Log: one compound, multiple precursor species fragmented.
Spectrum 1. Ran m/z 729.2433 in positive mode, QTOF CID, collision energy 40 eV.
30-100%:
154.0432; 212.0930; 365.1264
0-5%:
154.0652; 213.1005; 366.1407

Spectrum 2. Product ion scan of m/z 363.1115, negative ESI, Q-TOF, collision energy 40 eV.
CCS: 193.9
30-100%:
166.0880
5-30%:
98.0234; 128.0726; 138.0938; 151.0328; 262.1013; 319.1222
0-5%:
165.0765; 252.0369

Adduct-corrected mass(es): 364.1180 from 729.2433 as [2M+H]+, 364.1188 from 363.1115 as [M-H]-.
Elemental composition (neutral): C18H21ClN2O4. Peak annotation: from the [2M+H]+ precursor, 365.1264 C18H22ClN2O4+, 212.0930 C10H14NO4+, 154.0652 C11H8N+, 154.0432 C8H9ClN+. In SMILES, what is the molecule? C1(C(=O)O)CCCN(C(=O)C2CC(=O)N(C)C2c2cccc(Cl)c2)C1.
